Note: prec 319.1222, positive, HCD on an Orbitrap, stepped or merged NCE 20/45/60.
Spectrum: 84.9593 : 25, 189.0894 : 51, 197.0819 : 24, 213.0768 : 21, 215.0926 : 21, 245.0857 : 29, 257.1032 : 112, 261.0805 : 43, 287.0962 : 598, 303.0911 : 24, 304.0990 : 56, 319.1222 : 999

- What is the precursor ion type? [M+H]+
- Annotated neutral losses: CH3 (a methyl radical) to 304.0990, CH4O (methanol) to 287.0962
- Elemental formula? C15H18N4O2S
- Which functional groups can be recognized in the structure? amide; methoxy; aniline nitrogen; thioether; benzene ring; pyrimidine
- Suggested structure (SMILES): COc1ccc(NC(C)=O)cc1Nc1nc(SC)ncc1C
- Compound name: N-(4-methoxy-3-{[5-methyl-2-(methylsulfanyl)pyrimidin-4-yl]amino}phenyl)acetamide
